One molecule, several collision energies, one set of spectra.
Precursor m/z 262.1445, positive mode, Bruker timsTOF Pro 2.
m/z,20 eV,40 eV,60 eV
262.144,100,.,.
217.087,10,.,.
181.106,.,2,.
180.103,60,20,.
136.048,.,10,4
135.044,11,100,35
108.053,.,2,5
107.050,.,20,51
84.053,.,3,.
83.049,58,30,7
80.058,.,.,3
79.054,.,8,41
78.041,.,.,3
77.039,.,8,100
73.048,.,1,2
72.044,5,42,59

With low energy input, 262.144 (C15H20NO3+) is the prominent product ion; with high energy input, 77.039 (C6H5+) is.
{"adduct": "[M+H]+", "fragments": "217.087 C13H13O3+, 180.103 C10H14NO2+, 135.044 C8H7O2+, 107.050 C7H7O+, 83.049 C5H7O+, 79.054 C6H7+, 77.039 C6H5+, 72.044 C3H6NO+", "formula": "C15H19NO3", "smiles": "Cc1ccc(C(=O)N(C)C)cc1OC(=O)C1CC1C"}
